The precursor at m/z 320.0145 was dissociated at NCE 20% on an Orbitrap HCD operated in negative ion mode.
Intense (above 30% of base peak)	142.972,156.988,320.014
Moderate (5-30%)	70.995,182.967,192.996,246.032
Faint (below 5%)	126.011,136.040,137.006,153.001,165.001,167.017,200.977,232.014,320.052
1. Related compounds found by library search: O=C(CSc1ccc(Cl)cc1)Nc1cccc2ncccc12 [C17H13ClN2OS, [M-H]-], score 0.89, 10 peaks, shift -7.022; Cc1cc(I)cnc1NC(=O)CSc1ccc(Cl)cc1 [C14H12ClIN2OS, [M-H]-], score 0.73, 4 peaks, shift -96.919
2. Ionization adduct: [M-H]-
3. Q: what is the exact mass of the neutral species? 321.0226
4. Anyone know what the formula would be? C15H12ClNO3S
5. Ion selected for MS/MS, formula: C15H11ClNO3S-
6. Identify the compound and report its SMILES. O=C(CSc1ccc(Cl)cc1)Nc1ccc2c(c1)OCO2
7. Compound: N-(1,3-benzodioxol-5-yl)-2-[(4-chlorophenyl)sulfanyl]acetamide
